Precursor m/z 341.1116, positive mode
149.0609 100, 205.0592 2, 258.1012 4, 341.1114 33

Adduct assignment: [M+H]+. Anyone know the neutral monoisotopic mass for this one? 340.1035. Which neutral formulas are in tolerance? C16H15F3N2O3 (+2.5 ppm), C19H14F2N2O2 (+5.8 ppm), C11H16N8O3S (-6.7 ppm), C9H21ClN8S2 (+7.1 ppm), C16H21ClN2O2S (+9.1 ppm); 88 CHNOPSFCl formulas within 10 ppm. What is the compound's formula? C16H15F3N2O3. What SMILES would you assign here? c1ccc(CNc2ccc(OCC(F)(F)F)nc2)c2c1OCCO2. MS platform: Bruker timsTOF Pro 2. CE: 20 eV. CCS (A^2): 178.1.
